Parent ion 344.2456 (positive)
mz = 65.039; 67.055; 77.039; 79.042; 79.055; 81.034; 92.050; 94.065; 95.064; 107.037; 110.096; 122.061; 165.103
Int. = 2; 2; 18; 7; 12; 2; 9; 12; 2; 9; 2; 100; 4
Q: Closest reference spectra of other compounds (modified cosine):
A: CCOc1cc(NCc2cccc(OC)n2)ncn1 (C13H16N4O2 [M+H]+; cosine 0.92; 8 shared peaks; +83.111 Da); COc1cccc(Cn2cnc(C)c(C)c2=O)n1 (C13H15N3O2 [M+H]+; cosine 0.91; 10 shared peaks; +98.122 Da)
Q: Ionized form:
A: [M+H]+
Q: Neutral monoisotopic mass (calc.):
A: 343.2372
Q: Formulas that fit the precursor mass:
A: C16H30FN5O2 (-0.1 ppm), C19H29N5O (+3.2 ppm), C18H33NO5 (+7.1 ppm); 10 CHNOPSFCl formulas within 10 ppm
Q: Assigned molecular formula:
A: C19H29N5O
Q: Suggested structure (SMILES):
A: n1ccc(C2C(CN(C)Cc3cccc(OC)n3)CCCN2C)n1C
Q: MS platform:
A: Bruker timsTOF Pro 2
Q: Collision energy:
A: 60 eV
Q: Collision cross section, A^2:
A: 177.3
